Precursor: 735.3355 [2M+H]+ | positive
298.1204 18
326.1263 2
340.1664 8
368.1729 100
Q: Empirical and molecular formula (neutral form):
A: C19H21N5O3
Q: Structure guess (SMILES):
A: COc1ccc(C(=O)Nc2cc(-n3cnnn3)ccc2C)c(OC(C)C)c1
Q: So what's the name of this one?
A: 4-methoxy-N-[2-methyl-5-(1H-1,2,3,4-tetrazol-1-yl)phenyl]-2-(propan-2-yloxy)benzamide
Q: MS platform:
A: Bruker timsTOF Pro 2
Q: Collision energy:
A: 20 eV
Q: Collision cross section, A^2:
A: 257.8
